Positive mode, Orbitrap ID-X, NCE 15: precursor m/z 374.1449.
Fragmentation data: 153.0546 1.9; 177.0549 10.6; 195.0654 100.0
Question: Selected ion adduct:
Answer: [M+NH4]+
Question: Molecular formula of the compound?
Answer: C16H20O9
Question: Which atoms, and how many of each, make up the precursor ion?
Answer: C16H24NO9+
Question: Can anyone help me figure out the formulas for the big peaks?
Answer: 195.0654 C10H11O4+; 177.0549 C10H9O3+
Question: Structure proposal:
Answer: COc1ccc(C=CC(=O)O)c(OC2OC(CO)C(O)C(O)C2O)c1
Question: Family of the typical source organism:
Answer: Asteraceae
